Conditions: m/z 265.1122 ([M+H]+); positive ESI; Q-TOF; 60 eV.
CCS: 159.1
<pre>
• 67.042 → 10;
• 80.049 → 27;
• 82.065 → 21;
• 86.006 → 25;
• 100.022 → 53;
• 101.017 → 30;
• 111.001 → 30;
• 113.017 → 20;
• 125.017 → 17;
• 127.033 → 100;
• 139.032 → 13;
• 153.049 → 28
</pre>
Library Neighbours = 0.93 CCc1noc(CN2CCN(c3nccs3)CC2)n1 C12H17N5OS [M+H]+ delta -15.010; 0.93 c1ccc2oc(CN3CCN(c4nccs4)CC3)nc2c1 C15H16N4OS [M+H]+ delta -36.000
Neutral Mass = 264.1045
Formula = C12H16N4OS
Fragments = 153.049 C7H9N2S+, 127.033 C5H7N2S+, 111.001 C4H3N2S+, 101.017 C3H5N2S+, 80.049 C5H6N+
Groups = tertiary amine; piperazine; thiazole
Smiles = Cc1cc(CN2CCN(c3nccs3)CC2)no1
